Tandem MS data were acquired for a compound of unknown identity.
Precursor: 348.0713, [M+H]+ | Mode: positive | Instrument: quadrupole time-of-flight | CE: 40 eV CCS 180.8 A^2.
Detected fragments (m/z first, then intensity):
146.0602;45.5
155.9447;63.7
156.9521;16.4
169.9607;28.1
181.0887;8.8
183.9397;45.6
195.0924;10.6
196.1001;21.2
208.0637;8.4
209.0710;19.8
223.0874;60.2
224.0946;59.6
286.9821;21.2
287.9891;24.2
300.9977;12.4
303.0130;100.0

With [M+H]+ as the ion type, we get M = 348.0713 - 1.0073 = 347.0640.
Allowing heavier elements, C16H18BrN3O fits at +2.0 ppm (RDBE 9).
Main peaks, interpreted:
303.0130 C14H12BrN2O+, loss of dimethylamine or ethylamine (C2H7N)
287.9891 C13H9BrN2O+, loss of C3H10N
224.0946 C14H12N2O+, loss of C2H7BrN
223.0874 C14H11N2O+, loss of C2H8BrN
183.9397 C6H3BrNO+, loss of C10H16N2
155.9447 C5H3BrN+, loss of C11H16N2O
146.0602 C9H8NO+, loss of C7H11BrN2
Substructures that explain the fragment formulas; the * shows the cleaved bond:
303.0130 *Cc1cc(C)cc(NC(=O)c2ncccc2Br)c1
287.9891 *c1cc(C)cc(NC(=O)c2ncccc2Br)c1
224.0946 *Cc1cc(C)cc(NC(=O)c2ncccc2*)c1
223.0874 *Cc1cc(C)cc(NC(=O)c2ncccc2*)c1
Match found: C16H18BrN3O / Cc1cc(CN(C)C)cc(NC(=O)c2ncccc2Br)c1
